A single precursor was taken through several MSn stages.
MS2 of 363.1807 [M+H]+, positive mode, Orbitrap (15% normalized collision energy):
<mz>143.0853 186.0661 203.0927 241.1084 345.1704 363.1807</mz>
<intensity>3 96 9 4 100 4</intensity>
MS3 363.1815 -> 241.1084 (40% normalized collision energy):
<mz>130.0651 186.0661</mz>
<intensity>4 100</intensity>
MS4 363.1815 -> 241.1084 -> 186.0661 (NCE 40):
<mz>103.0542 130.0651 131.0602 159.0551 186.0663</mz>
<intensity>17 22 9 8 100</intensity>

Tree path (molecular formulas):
C21H23N4O2+ -(C8H10O)-> C13H13N4O+ -(C3H5N)-> C10H8N3O+
formula: C21H22N4O2
smiles: Cn1cc(C(=O)NCC2(C(O)c3ccccc3)CC2)c(-c2cccnc2)n1
